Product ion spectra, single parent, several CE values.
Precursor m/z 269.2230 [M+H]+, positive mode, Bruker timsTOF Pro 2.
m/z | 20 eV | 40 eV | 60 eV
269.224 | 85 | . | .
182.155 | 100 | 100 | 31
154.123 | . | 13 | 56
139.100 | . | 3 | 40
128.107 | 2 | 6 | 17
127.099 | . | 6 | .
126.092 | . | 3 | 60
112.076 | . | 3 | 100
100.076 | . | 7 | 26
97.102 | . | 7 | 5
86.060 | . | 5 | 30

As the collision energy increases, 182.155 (C11H20NO+) gives way to 112.076 (C6H10NO+) as the dominant ion.
Q: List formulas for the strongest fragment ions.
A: 182.155 C11H20NO+; 154.123 C9H16NO+; 139.100 C8H13NO+; 128.107 C7H14NO+; 126.092 C7H12NO+; 112.076 C6H10NO+; 100.076 C5H10NO+; 86.060 C4H8NO+
Q: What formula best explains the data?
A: C15H28N2O2
Q: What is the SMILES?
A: O=C(NC(C)CN1CCOCC1)C(C)(C)C1CCC1
